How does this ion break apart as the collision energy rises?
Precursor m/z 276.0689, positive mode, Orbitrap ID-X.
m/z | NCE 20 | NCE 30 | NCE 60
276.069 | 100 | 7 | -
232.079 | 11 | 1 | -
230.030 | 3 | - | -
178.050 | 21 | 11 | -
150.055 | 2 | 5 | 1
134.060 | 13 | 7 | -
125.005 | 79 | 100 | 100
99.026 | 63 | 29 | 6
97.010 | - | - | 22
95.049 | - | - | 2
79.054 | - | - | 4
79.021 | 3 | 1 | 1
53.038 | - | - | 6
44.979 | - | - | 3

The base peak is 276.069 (C14H14NO3S+) when the collision energy is low and 125.005 (C6H5OS+) when it is high.
How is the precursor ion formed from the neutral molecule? [M+H]+
What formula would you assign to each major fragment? 232.079 C13H14NOS+; 178.050 C9H8NO3+; 134.060 C8H8NO+; 125.005 C6H5OS+; 99.026 C5H7S+; 97.010 C5H5S+
Write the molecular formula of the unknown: C14H13NO3S
Top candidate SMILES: Cc1cc(NC(=O)c2cscc2C)ccc1C(=O)O
